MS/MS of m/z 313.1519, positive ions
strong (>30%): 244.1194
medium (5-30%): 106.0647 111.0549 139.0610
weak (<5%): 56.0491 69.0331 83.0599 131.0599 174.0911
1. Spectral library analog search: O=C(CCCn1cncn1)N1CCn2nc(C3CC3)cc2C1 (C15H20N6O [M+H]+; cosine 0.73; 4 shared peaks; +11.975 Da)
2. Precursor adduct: [M+H]+
3. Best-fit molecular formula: C14H16N8O
4. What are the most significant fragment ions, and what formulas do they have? 244.1194 C12H14N5O+; 174.0911 C11H12NO+; 139.0610 C5H7N4O+; 106.0647 C7H8N+; 56.0491 C3H6N+
5. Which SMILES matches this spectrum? O=C(CCCn1cnnn1)Nc1ccc(Cn2cncn2)cc1
6. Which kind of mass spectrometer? Orbitrap ID-X
7. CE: NCE 20%
